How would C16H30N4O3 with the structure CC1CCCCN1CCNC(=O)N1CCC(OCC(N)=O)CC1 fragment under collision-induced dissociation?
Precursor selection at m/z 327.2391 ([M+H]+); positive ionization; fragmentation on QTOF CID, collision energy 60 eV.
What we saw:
strong (>30%): 84.0809 [C5H10N+] 96.0811 [C6H10N+]
medium (5-30%): 68.0502 [C4H6N+] 87.0555 [C3H7N2O+] 88.0392 [C3H6NO2+] 99.0557 [C4H7N2O+] 100.1123 [C6H14N+] 124.0761 [C7H10NO+] 126.1289 [C8H16N+]
weak (<5%): 67.0551 [C5H7+] 69.0699 [C5H9+] 81.0568 [C5H7N+] 82.0651 [C5H8N+] 83.0737 [C5H9N+] 83.0856 [C6H11+] 94.0655 [C6H8N+] 169.1335 [C9H17N2O+]
